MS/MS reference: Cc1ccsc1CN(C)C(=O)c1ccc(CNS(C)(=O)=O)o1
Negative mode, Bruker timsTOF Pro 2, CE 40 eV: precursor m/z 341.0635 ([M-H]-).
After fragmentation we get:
HIGH [>30%]: [78.9865 [CH3O2S-], 93.9974 [CH4NO2S-], 124.0401 [C6H6NO2-]]
MID [5-30%]: [78.9739 [HNO2S-], 95.0141 [C5H3O2-], 97.0124 [C5H5S-], 109.0164, 149.0429, 177.0252, 177.0383, 192.0479 [C10H10NOS-], 219.0372 [C11H9NO2S-]]
CCS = 179.7
